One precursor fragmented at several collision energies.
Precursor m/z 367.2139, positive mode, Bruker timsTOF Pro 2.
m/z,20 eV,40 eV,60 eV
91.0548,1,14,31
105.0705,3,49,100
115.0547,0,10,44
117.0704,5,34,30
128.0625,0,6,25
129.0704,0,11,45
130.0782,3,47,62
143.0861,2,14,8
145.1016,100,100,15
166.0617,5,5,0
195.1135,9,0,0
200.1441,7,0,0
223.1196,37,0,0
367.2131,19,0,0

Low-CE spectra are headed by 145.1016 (C11H13+); high-CE spectra are headed by 105.0705 (C8H9+).
{"adduct": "[M+H]+", "formula": "C21H26N4O2", "smiles": "Cc1ccccc1C1CC(N(C(=O)c2cn(C3CCOC3)nn2)C2CC2)C1", "name": "N-cyclopropyl-N-[3-(2-methylphenyl)cyclobutyl]-1-(oxolan-3-yl)-1H-1,2,3-triazole-4-carboxamide"}
